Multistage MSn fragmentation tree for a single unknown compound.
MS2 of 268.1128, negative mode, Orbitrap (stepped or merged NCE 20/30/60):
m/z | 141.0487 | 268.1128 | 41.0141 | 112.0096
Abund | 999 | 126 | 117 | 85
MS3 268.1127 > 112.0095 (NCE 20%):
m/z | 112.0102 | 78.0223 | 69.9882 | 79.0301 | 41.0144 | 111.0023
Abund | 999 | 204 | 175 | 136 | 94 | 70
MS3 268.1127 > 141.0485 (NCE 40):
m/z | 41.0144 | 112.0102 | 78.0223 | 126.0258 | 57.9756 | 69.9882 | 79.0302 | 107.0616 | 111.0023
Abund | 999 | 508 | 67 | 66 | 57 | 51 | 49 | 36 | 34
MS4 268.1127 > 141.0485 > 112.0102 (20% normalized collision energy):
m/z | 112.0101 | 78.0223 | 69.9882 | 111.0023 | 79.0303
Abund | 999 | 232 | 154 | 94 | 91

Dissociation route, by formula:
C12H18N3O2S- -(C8H14NO2)-> C4H4N2S-
C12H18N3O2S- -(C6H9NO2)-> C6H9N2S- -(C2H5)-> C4H4N2S-
adduct	[M-H]-
formula	C12H19N3O2S
smiles	CCc1nc(NC(=O)NCC2CCCO2)sc1C
